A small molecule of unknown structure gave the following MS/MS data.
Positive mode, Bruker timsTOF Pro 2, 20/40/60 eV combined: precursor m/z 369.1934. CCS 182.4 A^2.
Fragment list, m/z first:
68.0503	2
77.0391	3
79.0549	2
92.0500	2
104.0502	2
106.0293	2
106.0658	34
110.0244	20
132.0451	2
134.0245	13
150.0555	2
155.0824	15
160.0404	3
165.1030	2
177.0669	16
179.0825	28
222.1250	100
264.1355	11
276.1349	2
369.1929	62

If [M+H]+ is correct, the neutral compound is 369.1934 - 1.0073 = 368.1861 Da.
Of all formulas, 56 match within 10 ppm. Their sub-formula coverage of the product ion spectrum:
C17H25FN4O4 +0.4 ppm, 100%
C20H24N4O3 +3.5 ppm, 100%
C17H28N4O3S -5.7 ppm, 100%
C15H25ClN8O +5.8 ppm, 94%
C14H25N8O2P +6.3 ppm, 100%
Coverage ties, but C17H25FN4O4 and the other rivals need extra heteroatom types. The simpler C20H24N4O3 is right (+3.5 ppm; RDBE 11).
Working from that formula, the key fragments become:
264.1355 C13H18N3O3+, loss of C7H7N
222.1250 C11H16N3O2+, loss of C9H9NO
179.0825 C9H11N2O2+, loss of C11H14N2O
177.0669 C9H9N2O2+, loss of C11H16N2O
155.0824 C7H11N2O2+, loss of C13H14N2O
134.0245 C7H4NO2+, loss of C13H21N3O
110.0244 C5H4NO2+, loss of C15H21N3O
106.0658 C7H8N+, loss of C13H17N3O3
77.0391 C6H5+, loss of C14H20N4O3; phenyl
Q: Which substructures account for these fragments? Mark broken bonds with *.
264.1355 *CC(=O)N1CC2CC1C2c1ocnc1C(=O)N(C)C
222.1250 *N1CC2CC1C2c1ocnc1C(=O)N(C)C
155.0824 *C(*)c1ocnc1C(=O)N(C)C
106.0658 *CNc1ccccc1
Everything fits C12CC(C1c1ocnc1C(=O)N(C)C)N(C(=O)CCNc1ccccc1)C2, a C20H24N4O3 molecule.
